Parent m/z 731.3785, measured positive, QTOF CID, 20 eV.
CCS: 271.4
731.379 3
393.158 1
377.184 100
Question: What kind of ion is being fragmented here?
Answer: [2M+Na]+
Question: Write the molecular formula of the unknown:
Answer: C21H26N2O3
Question: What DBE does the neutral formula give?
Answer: 10
